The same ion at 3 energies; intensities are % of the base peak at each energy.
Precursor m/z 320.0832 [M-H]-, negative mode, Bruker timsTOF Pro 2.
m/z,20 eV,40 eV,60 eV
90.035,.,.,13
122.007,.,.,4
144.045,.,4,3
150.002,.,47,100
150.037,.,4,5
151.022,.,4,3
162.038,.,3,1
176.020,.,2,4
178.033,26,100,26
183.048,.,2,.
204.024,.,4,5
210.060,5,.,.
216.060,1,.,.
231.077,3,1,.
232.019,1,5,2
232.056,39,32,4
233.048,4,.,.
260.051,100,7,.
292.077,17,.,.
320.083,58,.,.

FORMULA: C13H15N5O3S
SMILES: COC(=O)c1c(NC(=O)Cn2cnnn2)sc2c1CCCC2
